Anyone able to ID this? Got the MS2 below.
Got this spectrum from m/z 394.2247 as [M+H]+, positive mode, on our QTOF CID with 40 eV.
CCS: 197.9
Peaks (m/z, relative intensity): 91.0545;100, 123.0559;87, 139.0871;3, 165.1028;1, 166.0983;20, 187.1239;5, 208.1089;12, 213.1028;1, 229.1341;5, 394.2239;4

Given [M+H]+, one obtains M = 394.2247 - 1.0073 = 393.2174 Da.
Mass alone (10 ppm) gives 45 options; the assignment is C22H27N5O2, error +2.4 ppm, RDBE 12.
Can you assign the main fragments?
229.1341 C14H17N2O+, loss of C8H11N3O
208.1089 C10H14N3O2+, loss of C12H14N2
187.1239 C12H15N2+, loss of C10H13N3O2
166.0983 C8H12N3O+, loss of C14H16N2O
139.0871 C7H11N2O+, loss of C15H17N3O
123.0559 C6H7N2O+, loss of C16H21N3O
91.0545 C7H7+, loss of C15H21N5O2; benzyl/tropylium
So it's Cc1nn(Cc2ccccc2)c(C)c1C1COCCN1C(=O)c1cnn(C)c1C, which fits C22H27N5O2.
Similar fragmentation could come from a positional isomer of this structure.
